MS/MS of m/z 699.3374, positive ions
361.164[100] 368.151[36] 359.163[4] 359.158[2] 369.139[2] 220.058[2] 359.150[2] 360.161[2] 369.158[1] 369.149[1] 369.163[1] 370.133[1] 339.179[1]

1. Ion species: [2M+Na]+
2. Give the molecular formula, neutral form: C19H22N4O2
3. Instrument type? Bruker timsTOF Pro 2
4. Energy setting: stepped 20/40/60 eV
5. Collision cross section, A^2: 261.6
